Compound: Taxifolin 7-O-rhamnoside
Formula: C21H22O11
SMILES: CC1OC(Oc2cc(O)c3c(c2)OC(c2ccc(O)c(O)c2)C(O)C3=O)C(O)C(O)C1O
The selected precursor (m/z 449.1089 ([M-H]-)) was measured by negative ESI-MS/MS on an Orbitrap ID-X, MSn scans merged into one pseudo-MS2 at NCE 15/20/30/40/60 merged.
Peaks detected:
# 5-30%
57.0344 151.0034 153.0190 175.0396 177.0190 199.0396 217.0497 275.0552 449.1082
# >30%
125.0242 285.0393 303.0498
